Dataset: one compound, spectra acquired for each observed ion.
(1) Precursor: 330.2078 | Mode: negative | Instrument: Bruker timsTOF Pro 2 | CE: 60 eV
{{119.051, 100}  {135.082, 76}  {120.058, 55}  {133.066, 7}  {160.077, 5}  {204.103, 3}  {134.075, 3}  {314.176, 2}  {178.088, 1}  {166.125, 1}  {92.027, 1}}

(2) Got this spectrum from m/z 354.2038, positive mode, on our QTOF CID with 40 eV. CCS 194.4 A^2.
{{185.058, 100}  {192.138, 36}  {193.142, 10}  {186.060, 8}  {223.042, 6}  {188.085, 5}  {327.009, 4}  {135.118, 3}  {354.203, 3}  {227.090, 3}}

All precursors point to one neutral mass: 331.2151 from 330.2078 as [M-H]-, 331.2146 from 354.2038 as [M+Na]+.
Formula	C20H29NO3
Fragments	from the [M-H]- precursor, 160.077 C10H10NO-, 135.082 C9H11O-, 133.066 C9H9O-, 120.058 C8H8O-, 119.051 C8H7O-
Smiles	CC(C)c1ccc(C(=O)N2CCCC2C2CCCCC2O)c(O)c1
